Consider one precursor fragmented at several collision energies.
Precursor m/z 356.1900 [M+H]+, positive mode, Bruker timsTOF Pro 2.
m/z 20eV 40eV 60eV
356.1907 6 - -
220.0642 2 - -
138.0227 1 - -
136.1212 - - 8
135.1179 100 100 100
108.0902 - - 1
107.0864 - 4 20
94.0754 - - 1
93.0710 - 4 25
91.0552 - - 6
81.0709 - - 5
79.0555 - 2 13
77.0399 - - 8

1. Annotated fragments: 135.1179 C10H15+, 107.0864 C8H11+, 93.0710 C7H9+, 79.0555 C6H7+
2. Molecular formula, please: C18H29NO4S
3. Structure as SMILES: O1CCC(S(=O)(=O)C(C)C(=O)NC23CC4CC(CC(C4)C2)C3)C1C
